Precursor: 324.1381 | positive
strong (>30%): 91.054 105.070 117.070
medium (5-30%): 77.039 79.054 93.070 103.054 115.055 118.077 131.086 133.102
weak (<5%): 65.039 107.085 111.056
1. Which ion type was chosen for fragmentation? [M+H]+
2. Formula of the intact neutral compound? C15H21N3O3S
3. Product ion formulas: 118.077 C9H10+, 117.070 C9H9+, 115.055 C9H7+, 79.054 C6H7+, 77.039 C6H5+
4. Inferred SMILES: O=S(=O)(NCCc1nc(C)no1)c1ccc(C(C)(C)C)cc1
5. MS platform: Bruker timsTOF Pro 2
6. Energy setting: 60 eV
7. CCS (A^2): 180.2
